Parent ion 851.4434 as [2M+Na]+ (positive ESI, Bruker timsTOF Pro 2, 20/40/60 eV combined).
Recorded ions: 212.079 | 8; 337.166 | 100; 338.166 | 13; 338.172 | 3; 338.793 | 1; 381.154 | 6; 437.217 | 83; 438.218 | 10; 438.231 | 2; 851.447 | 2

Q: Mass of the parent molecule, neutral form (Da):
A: 414.2267
Q: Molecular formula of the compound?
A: C22H30N4O4
Q: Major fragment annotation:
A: 337.166 C19H21N4O2+, 212.079 C10H11N3NaO+
Q: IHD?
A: 10
Q: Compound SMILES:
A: Cc1cc(=O)c(-c2noc(C3CCN(C(=O)OC(C)(C)C)C(C)C3)n2)c2n1CCC2
